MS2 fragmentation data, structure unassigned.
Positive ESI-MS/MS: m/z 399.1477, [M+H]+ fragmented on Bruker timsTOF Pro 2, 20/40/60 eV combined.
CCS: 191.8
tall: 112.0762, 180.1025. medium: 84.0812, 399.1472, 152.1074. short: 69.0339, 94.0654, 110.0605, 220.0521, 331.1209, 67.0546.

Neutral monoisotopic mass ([M+H]+): 399.1477 - 1.0073 = 398.1404 Da
Candidate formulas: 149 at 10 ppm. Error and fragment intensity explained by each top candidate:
C18H24FN2O5P -0.7 ppm, 100%
C22H23ClN2O3 +1.8 ppm, 100%
C21H23N2O4P +2.2 ppm, 100%
Tie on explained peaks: C22H23ClN2O3 vs C21H23N2O4P. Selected C22H23ClN2O3 at +1.8 ppm, RDBE 12.
The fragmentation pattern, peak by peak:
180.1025 C10H14NO2+, loss of C12H10ClNO
152.1074 C9H14NO+, loss of C13H10ClNO2
112.0762 C6H10NO+, loss of C16H14ClNO2
110.0605 C6H8NO+, loss of C16H16ClNO2
94.0654 C6H8N+, loss of C16H16ClNO3
84.0812 C5H10N+, loss of C17H14ClNO3; tetrahydropyridinium (piperidine type)
69.0339 C4H5O+, loss of C18H19ClN2O2
Pieces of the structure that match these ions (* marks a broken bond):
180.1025 *C(=O)C1CCN(C(=O)C2CC2)CC1
152.1074 *C1CCN(C(=O)C2CC2)CC1
94.0654 *Nc1ccccc1*
84.0812 *C1CCN(*)CC1
The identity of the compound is O=C(Nc1ccccc1Oc1ccccc1Cl)C1CCN(C(=O)C2CC2)CC1, formula C22H23ClN2O3.
